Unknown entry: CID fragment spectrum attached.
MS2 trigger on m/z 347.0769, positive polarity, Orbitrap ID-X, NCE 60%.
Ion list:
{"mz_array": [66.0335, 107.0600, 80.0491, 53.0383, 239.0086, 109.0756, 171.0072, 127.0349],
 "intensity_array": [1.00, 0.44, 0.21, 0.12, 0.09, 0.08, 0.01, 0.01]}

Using [M+H]+, the arithmetic 347.0769 - 1.0073 gives 346.0696 Da for M.
Taking C16H12F2N4OS from the 57 candidates at 5 ppm (-1.1 ppm error, RDBE 12).
Product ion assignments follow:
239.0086 C10H5F2N2OS+, loss of C6H8N2
109.0756 C6H9N2+, loss of C10H4F2N2OS
107.0600 C6H7N2+, loss of C10H6F2N2OS
Pieces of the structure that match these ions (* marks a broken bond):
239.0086 *C(=O)Nc1nc(-c2ccc(F)cc2F)cs1
109.0756 *c1ncnc(C)c1C
107.0600 *c1ncnc(C)c1C
These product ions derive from Cc1ncnc(C(=O)Nc2nc(-c3ccc(F)cc3F)cs2)c1C, molecular formula C16H12F2N4OS.
